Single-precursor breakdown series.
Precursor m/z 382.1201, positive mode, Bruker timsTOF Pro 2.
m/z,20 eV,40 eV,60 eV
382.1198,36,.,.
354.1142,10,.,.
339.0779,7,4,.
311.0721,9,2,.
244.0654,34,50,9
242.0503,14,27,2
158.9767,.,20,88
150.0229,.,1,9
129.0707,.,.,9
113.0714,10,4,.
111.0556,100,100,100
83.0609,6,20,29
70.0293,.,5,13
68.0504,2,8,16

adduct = [M+H]+
formula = C17H21Cl2N5O
smiles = NCCn1cc(C(=O)N2CCC(Cc3cc(Cl)ccc3Cl)CC2)nn1
